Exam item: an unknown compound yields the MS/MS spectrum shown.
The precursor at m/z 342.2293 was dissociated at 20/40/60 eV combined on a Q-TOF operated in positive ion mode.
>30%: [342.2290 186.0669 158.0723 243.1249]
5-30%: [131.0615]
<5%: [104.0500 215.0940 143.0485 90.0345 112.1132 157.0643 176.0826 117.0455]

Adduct [M+H]+ -> M = 342.2293 - 1.0073 = 341.2220 Da
Accurate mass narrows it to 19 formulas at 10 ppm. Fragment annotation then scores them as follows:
C11H29ClFN9 +0.5 ppm, 62%
C19H27N5O +1.4 ppm, 100%
C19H35NS2 +2.7 ppm, 26%
C14H27F4N5 +5.2 ppm, 64%
C18H31NO5 +5.3 ppm, 26%
With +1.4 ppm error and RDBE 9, C19H27N5O fits the fragments better than the alternatives.
Consistent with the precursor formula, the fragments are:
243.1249 C13H15N4O+, loss of C6H13N
186.0669 C10H8N3O+, loss of C9H20N2
158.0723 C9H8N3+, loss of C10H20N2O
131.0615 C8H7N2+, loss of C11H21N3O
The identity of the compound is CC1CCCN(CCCNC(=O)c2cncc(-c3cnn(C)c3)c2)C1, formula C19H27N5O.
